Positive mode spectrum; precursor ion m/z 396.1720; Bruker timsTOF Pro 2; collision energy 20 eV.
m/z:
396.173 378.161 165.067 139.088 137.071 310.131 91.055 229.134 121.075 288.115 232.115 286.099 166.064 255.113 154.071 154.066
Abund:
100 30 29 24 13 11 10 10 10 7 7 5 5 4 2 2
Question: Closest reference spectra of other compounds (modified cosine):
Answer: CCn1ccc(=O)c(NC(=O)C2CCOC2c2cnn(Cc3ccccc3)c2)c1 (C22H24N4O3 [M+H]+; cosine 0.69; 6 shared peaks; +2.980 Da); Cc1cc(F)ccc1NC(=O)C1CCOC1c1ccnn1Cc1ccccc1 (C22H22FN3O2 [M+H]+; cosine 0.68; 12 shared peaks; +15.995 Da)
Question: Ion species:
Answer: [M+H]+
Question: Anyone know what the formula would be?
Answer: C22H22FN3O3
Question: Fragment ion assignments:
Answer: 378.161 C22H21FN3O2+; 288.115 C15H15FN3O2+; 286.099 C15H13FN3O2+; 255.113 C15H15N2O2+; 166.064 C12H8N+; 137.071 C7H9N2O+; 121.075 C7H9N2+
Question: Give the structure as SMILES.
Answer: COc1ccc(NC(=O)C2CCOC2c2ccnn2Cc2ccccc2)cc1F
Question: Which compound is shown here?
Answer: (2S,3S)-2-(1-benzyl-1H-pyrazol-5-yl)-N-(3-fluoro-4-methoxyphenyl)oxolane-3-carboxamide
